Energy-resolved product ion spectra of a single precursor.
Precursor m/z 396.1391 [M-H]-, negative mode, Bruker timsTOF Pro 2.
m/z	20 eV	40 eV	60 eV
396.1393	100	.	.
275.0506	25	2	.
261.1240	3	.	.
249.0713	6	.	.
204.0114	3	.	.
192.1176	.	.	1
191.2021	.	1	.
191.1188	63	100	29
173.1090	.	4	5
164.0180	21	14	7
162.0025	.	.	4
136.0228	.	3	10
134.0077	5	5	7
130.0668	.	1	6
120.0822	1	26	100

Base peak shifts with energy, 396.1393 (C21H22N3O3S-) first, then 120.0822 (C8H10N-) at the top of the ramp.
fragments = 191.1188 C11H15N2O-; 164.0180 C8H6NOS-; 136.0228 C7H6NS-; 120.0822 C8H10N-
formula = C21H23N3O3S
smiles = c1ccc2c(c1)SCC(=O)N2CC(=O)N(C)CC(=O)Nc1cc(C)ccc1C
